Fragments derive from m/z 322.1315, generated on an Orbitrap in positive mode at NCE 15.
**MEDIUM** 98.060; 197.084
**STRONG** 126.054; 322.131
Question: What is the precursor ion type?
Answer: [M+H]+
Question: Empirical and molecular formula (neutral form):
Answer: C16H20ClN3O2
Question: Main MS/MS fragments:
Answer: 197.084 C10H14ClN2+; 126.054 C6H8NO2+; 98.060 C5H8NO+
Question: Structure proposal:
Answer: O=C(CN1CCCC1=O)N1CCN(c2cccc(Cl)c2)CC1
